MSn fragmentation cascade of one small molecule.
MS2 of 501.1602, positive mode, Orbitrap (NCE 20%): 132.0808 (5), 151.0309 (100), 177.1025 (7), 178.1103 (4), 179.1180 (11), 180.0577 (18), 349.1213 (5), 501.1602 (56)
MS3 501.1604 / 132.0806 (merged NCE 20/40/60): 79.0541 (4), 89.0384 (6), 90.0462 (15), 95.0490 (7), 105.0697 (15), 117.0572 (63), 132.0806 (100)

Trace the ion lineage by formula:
C26H30ClN2O4S+, minus C17H20ClNO4S gives C9H10N+
Q: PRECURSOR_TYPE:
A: [M+H]+
Q: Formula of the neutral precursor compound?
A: C26H29ClN2O4S
Q: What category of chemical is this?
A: Benzene and substituted derivatives / Sulfanilides
Q: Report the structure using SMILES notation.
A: COc1ccc(S(=O)(=O)N(CCO)c2ccccc2CN(C)CC=Cc2ccc(Cl)cc2)cc1
Q: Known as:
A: kn-93
